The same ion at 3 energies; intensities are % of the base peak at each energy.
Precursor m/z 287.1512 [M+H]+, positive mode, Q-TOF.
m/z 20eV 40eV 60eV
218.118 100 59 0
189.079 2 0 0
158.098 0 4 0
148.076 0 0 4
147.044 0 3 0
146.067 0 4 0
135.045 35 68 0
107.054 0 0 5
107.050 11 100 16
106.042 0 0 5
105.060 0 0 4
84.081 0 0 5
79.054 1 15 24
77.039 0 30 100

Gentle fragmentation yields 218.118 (C13H16NO2+) as the main ion, while stronger fragmentation makes 77.039 (C6H5+) the main ion.
Which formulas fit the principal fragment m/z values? 218.118 C13H16NO2+; 135.045 C8H7O2+; 107.050 C7H7O+; 79.054 C6H7+; 77.039 C6H5+. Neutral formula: C15H18N4O2. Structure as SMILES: O=C(c1ccoc1C1CC1)N1CCCC1Cn1ccnn1.
